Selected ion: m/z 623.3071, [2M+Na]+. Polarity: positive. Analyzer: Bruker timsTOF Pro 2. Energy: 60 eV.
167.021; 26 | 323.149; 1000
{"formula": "C16H20N4O2", "smiles": "O=C(NCCN1CCCCCC1=O)c1cccc2cn[nH]c12"}
